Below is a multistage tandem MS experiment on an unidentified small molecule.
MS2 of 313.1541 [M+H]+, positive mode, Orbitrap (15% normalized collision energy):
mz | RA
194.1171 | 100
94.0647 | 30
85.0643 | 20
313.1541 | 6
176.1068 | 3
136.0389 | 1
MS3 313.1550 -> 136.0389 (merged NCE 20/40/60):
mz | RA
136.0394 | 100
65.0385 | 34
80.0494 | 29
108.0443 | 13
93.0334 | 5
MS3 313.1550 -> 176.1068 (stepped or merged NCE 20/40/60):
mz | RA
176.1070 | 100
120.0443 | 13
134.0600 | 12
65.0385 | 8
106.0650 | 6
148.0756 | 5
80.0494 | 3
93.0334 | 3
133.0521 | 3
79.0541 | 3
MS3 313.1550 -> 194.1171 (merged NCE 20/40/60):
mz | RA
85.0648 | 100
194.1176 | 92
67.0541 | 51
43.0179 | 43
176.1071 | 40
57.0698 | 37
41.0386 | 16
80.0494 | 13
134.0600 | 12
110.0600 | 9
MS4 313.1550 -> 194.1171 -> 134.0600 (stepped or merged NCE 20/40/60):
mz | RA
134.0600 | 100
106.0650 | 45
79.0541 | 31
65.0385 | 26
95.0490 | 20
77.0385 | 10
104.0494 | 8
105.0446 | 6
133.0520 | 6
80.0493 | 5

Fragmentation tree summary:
C18H21N2O3+ -(C11H15NO)-> C7H6NO2+
C18H21N2O3+ -(C7H7NO2)-> C11H14NO+
C18H21N2O3+ -(C7H5NO)-> C11H16NO2+ -(C3H8O)-> C8H8NO+
{"formula": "C18H20N2O3", "smiles": "c1cccc(NC(=O)Nc2ccccc2)c1OCC1CCCO1"}
